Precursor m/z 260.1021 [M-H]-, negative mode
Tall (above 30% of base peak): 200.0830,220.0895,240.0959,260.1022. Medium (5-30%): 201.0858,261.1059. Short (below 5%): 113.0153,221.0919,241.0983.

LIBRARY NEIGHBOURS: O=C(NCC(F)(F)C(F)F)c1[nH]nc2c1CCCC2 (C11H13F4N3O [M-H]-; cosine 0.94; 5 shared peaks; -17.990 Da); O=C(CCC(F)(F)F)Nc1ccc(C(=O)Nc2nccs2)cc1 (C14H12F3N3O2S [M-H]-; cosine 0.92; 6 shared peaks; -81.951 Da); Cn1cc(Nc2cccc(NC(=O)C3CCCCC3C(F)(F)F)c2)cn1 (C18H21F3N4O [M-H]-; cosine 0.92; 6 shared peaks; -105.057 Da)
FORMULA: C11H14F3N3O
FRAGMENTS: 240.0959 C11H12F2N3O-; 220.0895 C11H11FN3O-; 200.0830 C11H10N3O-
SMILES: O=C(c1cnc[nH]1)N1CCCC(CC(F)(F)F)C1
INSTRUMENT: Bruker timsTOF Pro 2
COLLISION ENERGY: 20 eV
CCS: 155.2
